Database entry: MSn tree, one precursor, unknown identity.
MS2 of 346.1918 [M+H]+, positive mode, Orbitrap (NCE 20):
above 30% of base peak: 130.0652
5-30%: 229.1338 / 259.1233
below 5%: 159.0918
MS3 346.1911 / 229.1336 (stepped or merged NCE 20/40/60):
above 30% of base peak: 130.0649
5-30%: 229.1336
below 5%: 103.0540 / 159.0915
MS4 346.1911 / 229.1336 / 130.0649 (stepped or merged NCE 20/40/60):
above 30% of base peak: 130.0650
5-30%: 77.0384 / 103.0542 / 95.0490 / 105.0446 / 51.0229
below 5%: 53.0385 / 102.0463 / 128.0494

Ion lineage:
C22H24N3O+, minus C8H7N gives C14H17N2O+, minus C5H9NO gives C9H8N+
Suggest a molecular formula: C22H23N3O. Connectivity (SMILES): c1c[nH]c2cccc(CN(Cc3cccc4[nH]ccc34)C(=O)CCC)c12.
